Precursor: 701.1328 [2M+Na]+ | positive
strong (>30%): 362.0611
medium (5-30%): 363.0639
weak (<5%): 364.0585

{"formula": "C14H17N3O3S2", "rdbe": "8", "smiles": "c1ccc(S(=O)(=O)Nc2nnc(CC)s2)c2c1CC(C)(C)O2", "name": "N-(5-ethyl-1,3,4-thiadiazol-2-yl)-2,2-dimethyl-2,3-dihydro-1-benzofuran-7-sulfonamide", "instrument": "Bruker timsTOF Pro 2", "collision_energy": "40 eV", "ccs": "249.9"}
